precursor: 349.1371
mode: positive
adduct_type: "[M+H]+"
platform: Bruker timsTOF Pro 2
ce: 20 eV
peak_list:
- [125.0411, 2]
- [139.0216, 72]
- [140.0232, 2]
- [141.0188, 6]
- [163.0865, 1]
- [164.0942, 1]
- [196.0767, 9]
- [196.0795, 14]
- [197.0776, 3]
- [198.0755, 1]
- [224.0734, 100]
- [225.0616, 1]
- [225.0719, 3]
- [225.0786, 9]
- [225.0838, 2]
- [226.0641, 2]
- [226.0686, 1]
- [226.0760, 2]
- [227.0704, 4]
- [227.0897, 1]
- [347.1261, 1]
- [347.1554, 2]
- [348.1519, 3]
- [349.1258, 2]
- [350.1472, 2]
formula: C18H21FN2O2S
name: 2-[N-ethyl-1-(5-ethylthiophen-2-yl)formamido]-N-[(4-fluorophenyl)methyl]acetamide
smiles: CCc1ccc(C(=O)N(CC)CC(=O)NCc2ccc(F)cc2)s1
